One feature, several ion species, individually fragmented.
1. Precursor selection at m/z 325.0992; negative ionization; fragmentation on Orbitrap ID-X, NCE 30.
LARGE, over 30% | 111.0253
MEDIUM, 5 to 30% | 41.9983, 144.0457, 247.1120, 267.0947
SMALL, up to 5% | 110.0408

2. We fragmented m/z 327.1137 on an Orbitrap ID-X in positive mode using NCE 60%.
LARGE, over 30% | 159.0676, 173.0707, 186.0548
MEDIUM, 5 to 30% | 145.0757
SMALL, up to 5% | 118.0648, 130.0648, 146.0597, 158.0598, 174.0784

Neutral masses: 326.1065 from 325.0992 as [M-H]-; 326.1064 from 327.1137 as [M+H]+.
1. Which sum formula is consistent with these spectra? C18H15FN2O3
2. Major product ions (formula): from the [M-H]- precursor, 144.0457 C9H6NO-, 111.0253 C6H4FO-, 41.9983 CNO-
3. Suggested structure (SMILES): O=C(COc1ccc(F)cc1)NCc1ccnc(-c2ccco2)c1
